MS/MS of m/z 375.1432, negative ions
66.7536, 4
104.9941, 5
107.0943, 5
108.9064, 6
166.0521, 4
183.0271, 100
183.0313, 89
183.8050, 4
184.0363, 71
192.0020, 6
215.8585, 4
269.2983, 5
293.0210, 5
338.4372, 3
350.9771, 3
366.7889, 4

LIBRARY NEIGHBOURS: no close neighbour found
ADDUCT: [M-H]-
NEUTRAL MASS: 376.1511
FORMULA: C19H19F3N4O
FRAGMENTS: 184.0363 C9H5F3N-; 166.0521 C11H6N2-
SMILES: Cc1nn(C)cc1C1CCCN1C(=O)c1cc2ccc(C(F)(F)F)cc2[nH]1
INSTRUMENT: Bruker timsTOF Pro 2
COLLISION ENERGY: 60 eV
CCS: 196.9
